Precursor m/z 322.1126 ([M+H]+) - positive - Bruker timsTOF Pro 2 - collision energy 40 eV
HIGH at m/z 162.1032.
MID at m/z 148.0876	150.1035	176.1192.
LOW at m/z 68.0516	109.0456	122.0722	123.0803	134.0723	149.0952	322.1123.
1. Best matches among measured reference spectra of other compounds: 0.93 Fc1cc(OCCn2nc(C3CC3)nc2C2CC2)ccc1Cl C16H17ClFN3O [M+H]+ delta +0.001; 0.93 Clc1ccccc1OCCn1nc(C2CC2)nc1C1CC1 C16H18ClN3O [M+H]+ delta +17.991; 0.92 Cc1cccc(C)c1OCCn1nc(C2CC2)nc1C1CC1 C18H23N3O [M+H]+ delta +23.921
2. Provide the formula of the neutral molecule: C16H17ClFN3O
3. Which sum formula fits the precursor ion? C16H18ClFN3O+
4. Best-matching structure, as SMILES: Fc1ccc(OCCn2nc(C3CC3)nc2C2CC2)c(Cl)c1
